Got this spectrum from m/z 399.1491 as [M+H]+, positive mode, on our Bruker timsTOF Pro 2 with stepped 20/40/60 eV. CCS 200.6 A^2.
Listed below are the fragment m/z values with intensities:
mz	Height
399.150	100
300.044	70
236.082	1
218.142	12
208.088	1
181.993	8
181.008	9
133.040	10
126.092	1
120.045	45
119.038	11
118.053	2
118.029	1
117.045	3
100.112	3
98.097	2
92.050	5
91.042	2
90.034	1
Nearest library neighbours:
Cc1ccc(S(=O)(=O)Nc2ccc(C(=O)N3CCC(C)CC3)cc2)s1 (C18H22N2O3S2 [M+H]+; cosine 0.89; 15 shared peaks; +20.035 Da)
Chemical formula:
C20H22N4O3S
What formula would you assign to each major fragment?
300.044 C14H10N3O3S+, 218.142 C13H18N2O+, 181.993 C7H4NO3S+, 181.008 C7H5N2O2S+, 133.040 C7H5N2O+, 120.045 C7H6NO+, 92.050 C6H6N+
Please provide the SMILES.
CC1CCCCN1C(=O)c1ccc(NS(=O)(=O)c2c[nH]c3ncccc23)cc1
Which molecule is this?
N-[4-(2-methylpiperidine-1-carbonyl)phenyl]-1H-pyrrolo[2,3-b]pyridine-3-sulfonamide
